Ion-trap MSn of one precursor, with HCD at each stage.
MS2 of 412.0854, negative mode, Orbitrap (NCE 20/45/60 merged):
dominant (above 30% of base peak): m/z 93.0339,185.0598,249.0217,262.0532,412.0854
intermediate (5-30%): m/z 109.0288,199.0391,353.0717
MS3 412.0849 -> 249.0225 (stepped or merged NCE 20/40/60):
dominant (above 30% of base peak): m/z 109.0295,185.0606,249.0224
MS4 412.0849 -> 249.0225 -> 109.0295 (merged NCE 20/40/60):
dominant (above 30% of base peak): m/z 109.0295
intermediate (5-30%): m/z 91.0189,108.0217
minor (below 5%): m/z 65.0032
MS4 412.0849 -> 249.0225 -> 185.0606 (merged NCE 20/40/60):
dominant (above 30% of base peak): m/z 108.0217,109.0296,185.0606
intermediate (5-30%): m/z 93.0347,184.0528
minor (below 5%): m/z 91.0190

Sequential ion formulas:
C21H18NO6S- -(C9H9NO2)-> C12H9O4S- -(C6H4O2S)-> C6H5O2-
C21H18NO6S- -(C9H9NO2)-> C12H9O4S- -(O2S)-> C12H9O2-
Anyone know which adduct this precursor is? [M-H]-
Give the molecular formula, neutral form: C21H19NO6S
Identify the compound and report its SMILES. COc1ccccc1Oc1ccc(S(=O)(=O)NCc2ccc(C(=O)O)cc2)cc1
